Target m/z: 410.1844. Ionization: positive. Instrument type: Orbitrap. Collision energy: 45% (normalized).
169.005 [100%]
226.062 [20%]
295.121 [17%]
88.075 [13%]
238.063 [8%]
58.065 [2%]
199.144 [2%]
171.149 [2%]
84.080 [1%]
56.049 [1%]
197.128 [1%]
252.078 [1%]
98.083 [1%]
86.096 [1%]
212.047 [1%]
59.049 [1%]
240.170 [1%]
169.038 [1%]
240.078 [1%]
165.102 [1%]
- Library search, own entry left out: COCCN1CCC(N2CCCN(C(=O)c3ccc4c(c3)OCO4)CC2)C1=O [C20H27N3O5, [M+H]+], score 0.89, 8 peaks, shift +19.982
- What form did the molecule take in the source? [M+H]+
- Formula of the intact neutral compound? C20H28ClN3O4
- Elemental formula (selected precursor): C20H29ClN3O4+
- Major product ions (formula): 295.121 C15H20ClN2O2+, 238.063 C12H13ClNO2+, 226.062 C11H13ClNO2+, 169.005 C8H6ClO2+, 88.075 C4H10NO+
- Assigned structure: C1CN(CCOC)C(=O)C1N1CCCN(C(=O)c2cc(Cl)ccc2OC)CC1
- Identified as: 3-[4-(5-CHLORO-2-METHOXYBENZOYL)-1,4-DIAZEPAN-1-YL]-1-(2-METHOXYETHYL)PYRROLIDIN-2-ONE
